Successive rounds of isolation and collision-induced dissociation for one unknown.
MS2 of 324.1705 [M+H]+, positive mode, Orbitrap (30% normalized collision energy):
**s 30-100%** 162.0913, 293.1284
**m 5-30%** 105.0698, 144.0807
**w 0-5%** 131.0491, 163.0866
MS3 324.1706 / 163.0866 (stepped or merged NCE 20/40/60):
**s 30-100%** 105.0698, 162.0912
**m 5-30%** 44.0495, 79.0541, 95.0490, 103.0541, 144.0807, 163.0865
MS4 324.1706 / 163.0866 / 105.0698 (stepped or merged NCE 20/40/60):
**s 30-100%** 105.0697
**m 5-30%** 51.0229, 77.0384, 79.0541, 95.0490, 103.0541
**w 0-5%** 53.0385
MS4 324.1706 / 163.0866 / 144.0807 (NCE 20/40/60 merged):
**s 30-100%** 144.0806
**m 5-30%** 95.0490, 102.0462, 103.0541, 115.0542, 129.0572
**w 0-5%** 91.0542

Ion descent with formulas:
C19H22N3O2+, minus C10H11NO gives C9H11N2O+, minus CH2N2O gives C8H9+
formula	C19H21N3O2
smiles	C(=O)(Nc1ccc2c(c1)CCC(=O)N2)c1ccccc1CCNC
